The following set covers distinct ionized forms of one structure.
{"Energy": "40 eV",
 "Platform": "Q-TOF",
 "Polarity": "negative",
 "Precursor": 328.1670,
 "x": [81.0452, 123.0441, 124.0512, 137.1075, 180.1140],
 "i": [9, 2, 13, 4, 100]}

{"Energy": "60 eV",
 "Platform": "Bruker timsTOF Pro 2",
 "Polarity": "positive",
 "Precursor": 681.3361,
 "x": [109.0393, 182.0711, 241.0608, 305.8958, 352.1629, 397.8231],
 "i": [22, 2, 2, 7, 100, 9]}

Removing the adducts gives 329.1743 from 328.1670 as [M-H]-; 329.1734 from 681.3361 as [2M+Na]+.
1. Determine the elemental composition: C18H23N3O3
2. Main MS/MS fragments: from the [2M+Na]+ precursor, 352.1629 C18H23N3NaO3+, 109.0393 C5H5N2O+
3. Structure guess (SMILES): c1ccccc1C(CNC(=O)c1cnn(C(C)(C)C)c1C)C(=O)O
